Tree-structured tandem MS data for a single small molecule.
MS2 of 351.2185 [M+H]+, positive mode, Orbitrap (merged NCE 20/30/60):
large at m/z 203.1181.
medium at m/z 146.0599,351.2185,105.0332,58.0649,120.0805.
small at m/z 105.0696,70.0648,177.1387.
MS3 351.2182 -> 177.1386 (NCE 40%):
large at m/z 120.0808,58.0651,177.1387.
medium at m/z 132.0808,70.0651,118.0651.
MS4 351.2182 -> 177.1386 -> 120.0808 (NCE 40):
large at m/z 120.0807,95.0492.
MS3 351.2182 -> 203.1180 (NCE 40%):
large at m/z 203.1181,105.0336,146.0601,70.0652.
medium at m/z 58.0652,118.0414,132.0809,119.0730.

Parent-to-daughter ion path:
C21H27N4O+ -(C10H10N2O)-> C11H17N2+ -(C3H7N)-> C8H10N+
C21H27N4O+ -(C9H12N2)-> C12H15N2O+
So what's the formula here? C21H26N4O
SMILES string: CN1CCN(c2ccc(C(=O)Nc3ccc(C4CC4N)cc3)cc2)CC1
